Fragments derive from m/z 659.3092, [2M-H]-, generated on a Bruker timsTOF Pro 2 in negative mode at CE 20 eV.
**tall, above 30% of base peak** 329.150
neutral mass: 330.1580
formula: C18H22N2O4
fragments: 329.150 C18H21N2O4-
